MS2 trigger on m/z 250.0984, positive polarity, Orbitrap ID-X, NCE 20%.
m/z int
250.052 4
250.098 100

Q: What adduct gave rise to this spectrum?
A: [M+H]+
Q: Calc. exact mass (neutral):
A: 249.0914
Q: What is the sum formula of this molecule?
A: C12H12FN3O2
Q: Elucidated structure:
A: CC(C)c1nc(C(=O)O)nn1-c1ccccc1F
